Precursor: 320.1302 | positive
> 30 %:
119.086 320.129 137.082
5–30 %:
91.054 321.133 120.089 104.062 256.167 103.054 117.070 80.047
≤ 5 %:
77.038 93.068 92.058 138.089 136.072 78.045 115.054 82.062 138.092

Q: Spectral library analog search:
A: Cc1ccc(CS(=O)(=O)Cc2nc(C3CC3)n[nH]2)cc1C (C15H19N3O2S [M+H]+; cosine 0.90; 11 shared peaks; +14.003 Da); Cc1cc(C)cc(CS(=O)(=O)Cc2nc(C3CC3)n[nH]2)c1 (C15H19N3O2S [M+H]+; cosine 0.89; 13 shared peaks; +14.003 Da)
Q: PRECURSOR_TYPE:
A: [M+Na]+
Q: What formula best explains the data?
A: C15H23NO3S
Q: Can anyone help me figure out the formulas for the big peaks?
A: 137.082 C6H12NNaO+, 119.086 C9H11+, 91.054 C7H7+
Q: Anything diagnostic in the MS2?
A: 91.054 = benzyl/tropylium, 77.038 = phenyl
Q: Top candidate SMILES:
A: Cc1ccc(C)c(CS(=O)(=O)C(C)C(=O)NC(C)C)c1
Q: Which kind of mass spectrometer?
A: Bruker timsTOF Pro 2
Q: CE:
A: 20/40/60 eV combined
Q: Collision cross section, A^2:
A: 177.1
